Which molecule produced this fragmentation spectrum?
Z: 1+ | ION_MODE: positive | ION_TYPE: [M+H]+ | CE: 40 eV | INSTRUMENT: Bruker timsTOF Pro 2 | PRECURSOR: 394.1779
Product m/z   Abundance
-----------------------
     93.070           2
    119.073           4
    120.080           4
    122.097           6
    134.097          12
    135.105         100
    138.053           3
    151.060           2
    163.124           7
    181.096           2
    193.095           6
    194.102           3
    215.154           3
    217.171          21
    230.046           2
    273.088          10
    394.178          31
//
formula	C17H26F3N3O2S
name	N-(1-{[6-(propan-2-yl)pyridin-2-yl]methyl}piperidin-4-yl)-N-(2,2,2-trifluoroethyl)methanesulfonamide
smiles	CC(C)c1cccc(CN2CCC(N(CC(F)(F)F)S(C)(=O)=O)CC2)n1
